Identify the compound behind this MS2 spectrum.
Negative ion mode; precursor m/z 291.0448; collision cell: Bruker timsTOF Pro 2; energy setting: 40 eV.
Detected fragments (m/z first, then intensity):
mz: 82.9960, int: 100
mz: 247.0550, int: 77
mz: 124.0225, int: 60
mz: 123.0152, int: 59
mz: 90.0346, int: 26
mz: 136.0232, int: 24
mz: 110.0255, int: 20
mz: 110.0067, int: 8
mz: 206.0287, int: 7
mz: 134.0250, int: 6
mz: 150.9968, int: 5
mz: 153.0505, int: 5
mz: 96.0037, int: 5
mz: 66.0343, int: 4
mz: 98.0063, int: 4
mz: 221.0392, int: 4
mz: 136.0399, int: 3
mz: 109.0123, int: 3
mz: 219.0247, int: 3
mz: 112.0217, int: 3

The [M-H]- assignment implies a neutral mass of 291.0448 + 1.0073 = 292.0521 Da.
Accurate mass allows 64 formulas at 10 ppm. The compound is C13H12N2O4S (+1.0 ppm, 9 rings plus double bonds).
Main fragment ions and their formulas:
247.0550 C12H11N2O2S-, loss of carbon dioxide (CO2)
150.9968 C6H3N2OS-, loss of C7H8O3
136.0232 C7H6NS-, loss of C6H5NO4
134.0250 C7H4NO2-, loss of C6H7NO2S
124.0225 C6H6NS-, loss of C7H5NO4
123.0152 C6H5NS-, loss of C7H6NO4
110.0255 C5H4NO2-, loss of C8H7NO2S
110.0067 C5H4NS-, loss of C8H7NO4
90.0346 C6H4N-, loss of C7H7NO4S
Portions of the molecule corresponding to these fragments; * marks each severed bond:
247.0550 *c1csc(C2CCCN2C(=O)c2ccco2)n1
134.0250 *CCN(*)C(=O)c1ccco1
110.0255 *N(*)C(=O)c1ccco1
The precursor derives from 2-[1-(furan-2-carbonyl)pyrrolidin-2-yl]-1,3-thiazole-4-carboxylic acid (C13H12N2O4S), SMILES O=C(O)c1csc(C2CCCN2C(=O)c2ccco2)n1.
